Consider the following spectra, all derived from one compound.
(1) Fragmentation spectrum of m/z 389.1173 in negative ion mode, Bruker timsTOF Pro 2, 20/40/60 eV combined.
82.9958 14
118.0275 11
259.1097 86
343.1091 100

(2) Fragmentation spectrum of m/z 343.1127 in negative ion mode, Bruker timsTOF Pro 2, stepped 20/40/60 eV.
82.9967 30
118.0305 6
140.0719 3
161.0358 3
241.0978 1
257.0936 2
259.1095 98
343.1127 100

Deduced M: 344.1191 from 389.1173 as [M+HCOO]-; 344.1200 from 343.1127 as [M-H]-.
Formula: C18H20N2O3S
Fragments: from the [M-H]- precursor, 259.1095 C14H15N2O3-, 161.0358 C8H5N2O2-, 140.0719 C7H10NO2-, 118.0305 C7H4NO-, 82.9967 C4H3S-
Smiles: O=C(NC1CCC(O)CC1)c1cccc(NC(=O)c2cccs2)c1
